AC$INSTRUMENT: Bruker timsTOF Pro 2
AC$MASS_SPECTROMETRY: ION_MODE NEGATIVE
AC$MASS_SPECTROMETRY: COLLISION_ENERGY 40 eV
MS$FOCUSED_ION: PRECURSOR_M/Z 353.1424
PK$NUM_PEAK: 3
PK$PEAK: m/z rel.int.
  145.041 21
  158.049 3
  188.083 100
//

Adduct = [M-H]-
Candidate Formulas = C19H19FN4O2 (+1.3 ppm), C9H20F2N10OS (-3.8 ppm), C21H22O5 (+8.3 ppm); 66 CHNOPSFCl formulas within 10 ppm
Formula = C19H19FN4O2
Fragments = 188.083 C10H10N3O-, 145.041 C8H5N2O-
Smiles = CN(Cc1nc2ccccc2c(=O)[nH]1)C(=O)NCCc1ccccc1F
